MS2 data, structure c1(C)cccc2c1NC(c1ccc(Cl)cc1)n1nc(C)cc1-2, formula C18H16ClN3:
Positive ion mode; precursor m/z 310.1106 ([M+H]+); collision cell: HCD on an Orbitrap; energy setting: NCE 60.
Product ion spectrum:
56.049 8
125.015 100
130.065 19
147.056 15
154.065 14
156.068 11
157.076 14
171.092 29
172.100 13
183.079 17
184.087 33
198.103 52
207.105 14
227.050 10
233.108 10
257.108 13
